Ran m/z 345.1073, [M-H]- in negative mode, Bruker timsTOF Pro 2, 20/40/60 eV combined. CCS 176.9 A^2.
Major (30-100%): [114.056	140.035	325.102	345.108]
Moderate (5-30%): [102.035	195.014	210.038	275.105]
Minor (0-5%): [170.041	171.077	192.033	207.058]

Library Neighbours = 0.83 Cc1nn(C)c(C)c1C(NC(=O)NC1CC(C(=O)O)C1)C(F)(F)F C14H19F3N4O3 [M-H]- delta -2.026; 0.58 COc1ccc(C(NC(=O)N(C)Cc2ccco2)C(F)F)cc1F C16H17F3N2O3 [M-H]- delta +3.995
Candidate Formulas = C15H17F3N2O4 (+1.5 ppm), C23H19ClO (+6.2 ppm), C14H19FN2O7 (-8.8 ppm); 88 CHNOPSFCl formulas within 10 ppm
Formula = C15H17F3N2O4
Fragments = 325.102 C15H15F2N2O4-; 275.105 C14H15N2O4-; 195.014 C9H3F2NO2-; 140.035 C6H6NO3-; 114.056 C5H8NO2-
Neutral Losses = FH (hydrogen fluoride) to 325.102
Groups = carboxylic acid, methoxy, urea, benzene ring, trifluoromethyl
Smiles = COc1ccc(C(NC(=O)NC2CC(C(=O)O)C2)C(F)(F)F)cc1
